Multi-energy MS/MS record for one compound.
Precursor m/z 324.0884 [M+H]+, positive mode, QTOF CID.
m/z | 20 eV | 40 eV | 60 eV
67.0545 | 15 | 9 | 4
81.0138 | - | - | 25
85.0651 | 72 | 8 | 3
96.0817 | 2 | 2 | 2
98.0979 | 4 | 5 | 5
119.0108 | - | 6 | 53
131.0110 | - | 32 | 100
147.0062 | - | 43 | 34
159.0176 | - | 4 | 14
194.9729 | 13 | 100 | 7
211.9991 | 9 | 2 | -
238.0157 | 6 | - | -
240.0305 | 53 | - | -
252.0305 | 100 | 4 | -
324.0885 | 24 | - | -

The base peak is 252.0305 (C9H9F3NO2S+) when the collision energy is low and 131.0110 (C6H2F3+) when it is high.
Fragments: 252.0305 C9H9F3NO2S+, 240.0305 C8H9F3NO2S+, 194.9729 C6H2F3O2S+, 131.0110 C6H2F3+, 85.0651 C5H9O+, 67.0545 C5H7+
Formula: C13H16F3NO3S
Smiles: CCN(CC1CCOC1)S(=O)(=O)c1cc(F)c(F)cc1F
Name: N-ethyl-2,4,5-trifluoro-N-[(oxolan-3-yl)methyl]benzene-1-sulfonamide
